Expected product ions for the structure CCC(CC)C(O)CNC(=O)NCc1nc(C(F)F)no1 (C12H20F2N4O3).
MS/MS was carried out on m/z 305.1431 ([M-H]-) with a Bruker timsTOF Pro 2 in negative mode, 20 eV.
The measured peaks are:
156.1033;0.66 C8H14NO2-
185.1286;1.00 C9H17N2O2-
215.0048;0.03
279.0715;0.03
